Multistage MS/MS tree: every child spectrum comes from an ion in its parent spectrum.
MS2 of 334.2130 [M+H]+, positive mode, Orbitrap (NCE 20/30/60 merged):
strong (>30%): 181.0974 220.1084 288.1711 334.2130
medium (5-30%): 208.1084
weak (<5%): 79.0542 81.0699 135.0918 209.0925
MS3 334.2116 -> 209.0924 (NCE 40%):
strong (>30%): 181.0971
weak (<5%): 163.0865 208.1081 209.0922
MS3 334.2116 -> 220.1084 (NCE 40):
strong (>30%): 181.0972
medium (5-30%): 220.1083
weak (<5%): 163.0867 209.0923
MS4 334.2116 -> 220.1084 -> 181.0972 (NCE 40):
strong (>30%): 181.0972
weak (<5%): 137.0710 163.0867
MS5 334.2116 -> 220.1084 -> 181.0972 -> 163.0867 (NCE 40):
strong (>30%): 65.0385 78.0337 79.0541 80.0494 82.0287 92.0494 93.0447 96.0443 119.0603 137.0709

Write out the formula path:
C18H28N3O3+ -(C7H14O)-> C11H14N3O2+ -(C2HN)-> C9H13N2O2+ -(H2O)-> C9H11N2O+
FORMULA	C18H27N3O3
SMILES	CCOC1(C)CCN(C(=O)c2cc(N3CCOCC3)ccn2)CC1
